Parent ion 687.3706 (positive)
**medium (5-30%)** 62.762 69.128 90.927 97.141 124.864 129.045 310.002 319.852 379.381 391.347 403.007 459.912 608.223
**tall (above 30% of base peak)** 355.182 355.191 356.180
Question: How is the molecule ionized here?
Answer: [2M+Na]+
Question: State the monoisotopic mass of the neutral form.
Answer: 332.1911
Question: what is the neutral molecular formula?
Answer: C16H26F2N2O3
Question: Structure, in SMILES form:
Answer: NC(=O)CC1CCCN(C(=O)C(F)(F)C2(O)CCCCC2)CC1
Question: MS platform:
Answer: Bruker timsTOF Pro 2
Question: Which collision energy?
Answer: 60 eV
Question: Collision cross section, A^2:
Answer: 231.8
